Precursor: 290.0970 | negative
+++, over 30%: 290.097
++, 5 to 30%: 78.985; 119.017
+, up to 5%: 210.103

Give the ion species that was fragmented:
[M-H]-
Neutral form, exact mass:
291.1041
Neutral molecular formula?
C14H17N3O2S
2D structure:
c1(NCC2(S(C)(=O)=O)CC2)ncnc2ccc(C)cc12
Which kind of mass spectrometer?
Orbitrap ID-X
Which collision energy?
NCE 20
